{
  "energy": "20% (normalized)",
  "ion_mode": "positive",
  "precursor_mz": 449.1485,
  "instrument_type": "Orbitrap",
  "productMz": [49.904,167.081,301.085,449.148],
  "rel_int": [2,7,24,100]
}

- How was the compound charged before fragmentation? [M+H]+
- Formula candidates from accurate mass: C23H21ClN6O2 (-0.5 ppm), C20H27ClF2N2O3S (+3.0 ppm), C17H25FN4O7S (-3.5 ppm), C16H26ClN6O5P (+4.8 ppm); 135 CHNOPSFCl formulas within 5 ppm
- Empirical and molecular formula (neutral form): C23H21ClN6O2
- Structure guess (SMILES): O=C(c1n[nH]c2c1CCCC2)N1CCc2c(nc3cc(-c4ccccc4Cl)[nH]n3c2=O)C1
